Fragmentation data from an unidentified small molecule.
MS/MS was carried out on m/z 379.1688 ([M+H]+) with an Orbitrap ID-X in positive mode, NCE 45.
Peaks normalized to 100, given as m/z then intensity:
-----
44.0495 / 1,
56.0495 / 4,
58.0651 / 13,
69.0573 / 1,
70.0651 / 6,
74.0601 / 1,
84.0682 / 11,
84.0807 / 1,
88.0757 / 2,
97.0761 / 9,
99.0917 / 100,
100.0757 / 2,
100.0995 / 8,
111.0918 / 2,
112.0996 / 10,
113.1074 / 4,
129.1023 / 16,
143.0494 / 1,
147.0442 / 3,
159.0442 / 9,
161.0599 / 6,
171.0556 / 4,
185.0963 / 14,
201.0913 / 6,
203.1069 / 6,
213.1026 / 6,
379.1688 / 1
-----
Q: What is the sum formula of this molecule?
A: C19H26N2O4S
Q: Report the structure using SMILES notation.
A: CCCOc1ccc2cc(S(=O)(=O)N3CCN(CCO)CC3)ccc2c1
